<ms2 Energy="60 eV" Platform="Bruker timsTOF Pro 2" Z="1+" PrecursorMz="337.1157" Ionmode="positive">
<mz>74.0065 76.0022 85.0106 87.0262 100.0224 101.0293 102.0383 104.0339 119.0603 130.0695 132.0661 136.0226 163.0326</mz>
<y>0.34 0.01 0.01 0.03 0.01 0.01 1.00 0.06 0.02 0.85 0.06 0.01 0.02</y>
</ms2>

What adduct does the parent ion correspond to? [M+H]+. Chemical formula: C15H20N4OS2. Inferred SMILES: CC(C(=O)N1CCc2c(sc(N)c2C#N)C1)N1CCSCC1.
